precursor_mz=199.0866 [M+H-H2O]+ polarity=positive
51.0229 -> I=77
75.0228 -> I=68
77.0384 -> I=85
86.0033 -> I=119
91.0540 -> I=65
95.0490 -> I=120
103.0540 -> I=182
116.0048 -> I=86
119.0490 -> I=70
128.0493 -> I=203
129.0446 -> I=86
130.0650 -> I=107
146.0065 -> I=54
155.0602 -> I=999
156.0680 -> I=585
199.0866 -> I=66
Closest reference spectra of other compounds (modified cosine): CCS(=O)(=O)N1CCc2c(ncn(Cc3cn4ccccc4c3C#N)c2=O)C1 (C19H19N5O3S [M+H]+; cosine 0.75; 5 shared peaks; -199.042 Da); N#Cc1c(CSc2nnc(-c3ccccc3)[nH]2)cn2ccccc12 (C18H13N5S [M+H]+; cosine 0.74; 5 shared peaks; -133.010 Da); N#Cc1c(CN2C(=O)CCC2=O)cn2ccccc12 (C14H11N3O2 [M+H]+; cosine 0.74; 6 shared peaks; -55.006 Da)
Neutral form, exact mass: 216.0899
Formula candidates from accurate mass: C12H12N2O2 (0.0 ppm), C9H16ClF3 (+2.9 ppm), C7H13ClN6 (+4.0 ppm), C7H15F3N2S (-4.2 ppm)
Deduce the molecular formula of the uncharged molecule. C12H12N2O2
Determine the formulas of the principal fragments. 156.0680 C10H8N2+, 155.0602 C10H7N2+, 91.0540 C7H7+, 77.0384 C6H5+, 75.0228 C6H3+
Structural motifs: carboxylic acid, benzene ring, pyrazole
Predicted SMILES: Cc1ccc(-n2nc(C(=O)O)cc2C)cc1
Instrument: Orbitrap ID-X, MSn scans merged into one pseudo-MS2
Energy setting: merged NCE 20/40/45/60
